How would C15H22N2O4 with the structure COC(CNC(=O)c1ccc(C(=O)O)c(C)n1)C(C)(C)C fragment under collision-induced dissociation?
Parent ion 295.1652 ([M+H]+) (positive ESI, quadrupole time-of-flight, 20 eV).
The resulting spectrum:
**Major (>30%)** 193.061 [C9H9N2O3+]
**Moderate (5-30%)** 181.061 [C8H9N2O3+] / 164.035 [C8H6NO3+] / 207.077 [C10H11N2O3+] / 263.140 [C14H19N2O3+] / 295.166 [C15H23N2O4+] / 136.040 [C7H6NO2+]
**Minor (<5%)** 83.086 [C6H11+]
